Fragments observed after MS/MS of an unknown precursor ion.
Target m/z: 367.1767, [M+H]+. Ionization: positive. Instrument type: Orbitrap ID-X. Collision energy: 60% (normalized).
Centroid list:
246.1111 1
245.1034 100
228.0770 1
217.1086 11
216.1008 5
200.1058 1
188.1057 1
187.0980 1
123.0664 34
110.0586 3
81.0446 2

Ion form [M+H]+; neutral M computed as 367.1767 - 1.0073 = 366.1694.
The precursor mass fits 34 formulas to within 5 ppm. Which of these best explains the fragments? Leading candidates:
C20H22N4O3 +0.6 ppm, 100%
C13H22N10OS -1.2 ppm, 100%
C15H23ClN8O +3.0 ppm, 100%
Coverage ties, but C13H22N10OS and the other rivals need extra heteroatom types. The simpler C20H22N4O3 is right (+0.6 ppm; RDBE 12).
MS2 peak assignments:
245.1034 C12H13N4O2+, loss of C8H10O
217.1086 C11H13N4O+, loss of C9H10O2
123.0664 C5H7N4+, loss of C15H16O3
Substructures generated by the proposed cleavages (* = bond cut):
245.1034 *Oc1ccc(Cc2cnc(N)nc2N)cc1OC
123.0664 *Cc1cnc(N)nc1N
Match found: C20H22N4O3 / COc1ccc(COc2ccc(Cc3cnc(N)nc3N)cc2OC)cc1
